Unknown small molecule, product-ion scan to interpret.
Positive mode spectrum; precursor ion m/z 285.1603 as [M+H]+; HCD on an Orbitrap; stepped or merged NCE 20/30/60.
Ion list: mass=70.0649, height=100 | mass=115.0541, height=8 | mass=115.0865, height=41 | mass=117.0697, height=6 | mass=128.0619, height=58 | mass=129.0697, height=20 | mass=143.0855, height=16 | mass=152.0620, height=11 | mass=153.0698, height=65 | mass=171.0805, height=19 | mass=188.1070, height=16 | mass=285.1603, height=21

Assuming [M+H]+, what neutral mass results? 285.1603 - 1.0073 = 284.1530 Da.
Even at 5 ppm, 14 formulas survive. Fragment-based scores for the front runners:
C8H22FN6O2P +1.5 ppm, 81%
C17H20N2O2 +1.9 ppm, 100%
C7H18F2N8O2 +3.3 ppm, 57%
C7H21FN8OS -4.5 ppm, 57%
Fragments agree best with C17H20N2O2, which has 9 rings plus double bonds and a +1.9 ppm error.
Sub-formulas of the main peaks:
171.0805 C12H11O+, loss of C5H10N2O
153.0698 C12H9+, loss of C5H12N2O2
143.0855 C11H11+, loss of C6H10N2O2
129.0697 C10H9+, loss of C7H12N2O2
128.0619 C10H8+, loss of C7H13N2O2
115.0865 C5H11N2O+, loss of C12H10O
70.0649 C4H8N+, loss of C13H13NO2; pyrrolinium (proline/pyrrolidine immonium)
Bond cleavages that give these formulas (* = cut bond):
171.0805 *C1c2ccccc2CC1OCC#C
115.0865 *NC(=O)C1CCCN1
70.0649 *C1CCCN1
Output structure C1(C(=O)NC2c3ccccc3CC2OCC#C)CCCN1, formula C17H20N2O2.
